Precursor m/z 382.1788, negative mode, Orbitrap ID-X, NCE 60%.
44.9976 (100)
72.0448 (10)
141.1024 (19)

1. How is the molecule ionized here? [M+HCOO]-
2. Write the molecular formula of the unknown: C17H24FN3O3
3. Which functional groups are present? amide, urea, benzene ring, piperidine, aryl fluoride
4. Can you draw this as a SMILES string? CCOc1ccc(CNC(=O)N2CCCC(C(=O)NC)C2)cc1F
